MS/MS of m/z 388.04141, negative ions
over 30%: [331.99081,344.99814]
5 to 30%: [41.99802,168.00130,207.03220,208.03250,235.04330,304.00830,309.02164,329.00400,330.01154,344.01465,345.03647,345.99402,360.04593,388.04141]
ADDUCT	[M-H]-
NEUTRAL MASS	389.0498
CANDIDATE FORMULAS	C9H20Cl2F2N3O5P (+0.3 ppm), C19H14Cl2FN3O (-2.9 ppm), C12H19Cl2FN3O4P (+3.2 ppm), C13H11F3N5O4P (-3.6 ppm); 91 CHNOPSFCl formulas within 5 ppm
FORMULA	C19H14Cl2FN3O
FRAGMENTS	360.04593 C18H13Cl2FN3-, 345.03647 C18H12Cl2FN2-, 344.99814 C17H8Cl2FN2O-
CLASS	Alkaloids and derivatives > Harmala alkaloids
SMILES	C1(C)Cc2c([nH]c3cc(Cl)c(F)cc23)C2(N1)C(=O)Nc1ccc(Cl)cc12
NAME	Cipargamin
INSTRUMENT	Orbitrap ID-X
COLLISION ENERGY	NCE 45%
